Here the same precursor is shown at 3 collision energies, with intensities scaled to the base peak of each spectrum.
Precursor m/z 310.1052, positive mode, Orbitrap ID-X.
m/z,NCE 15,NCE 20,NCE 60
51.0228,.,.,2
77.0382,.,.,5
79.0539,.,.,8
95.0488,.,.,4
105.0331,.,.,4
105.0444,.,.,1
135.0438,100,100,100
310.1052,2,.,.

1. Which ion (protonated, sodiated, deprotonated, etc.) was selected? [M+H]+
2. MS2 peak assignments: 135.0438 C8H7O2+
3. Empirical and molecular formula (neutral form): C16H14F3NO2
4. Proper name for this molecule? 1-(1,3-benzodioxol-5-yl)-N-[2-(trifluoromethyl)benzyl]methanamine
5. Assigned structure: FC(F)(F)c1ccccc1CNCc1ccc2c(c1)OCO2
